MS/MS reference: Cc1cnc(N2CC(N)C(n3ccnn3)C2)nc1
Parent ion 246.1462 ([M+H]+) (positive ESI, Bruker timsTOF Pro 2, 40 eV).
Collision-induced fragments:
68.050 <18> C4H6N+
80.050 <19>
82.066 <7>
83.061 <14> C4H7N2+
92.051 <7>
93.045 <100> C5H5N2+
95.061 <18> C5H7N2+
97.077 <19>
106.066 <7>
109.077 <11>
110.072 <44> C5H8N3+
118.053 <11> C7H6N2+
120.056 <8> C6H6N3+
122.072 <81> C6H8N3+
132.069 <13> C8H8N2+
133.077 <49> C8H9N2+
134.073 <42> C7H8N3+
136.087 <12> C7H10N3+
148.088 <28> C8H10N3+
160.088 <85> C9H10N3+
Collision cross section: 153.5
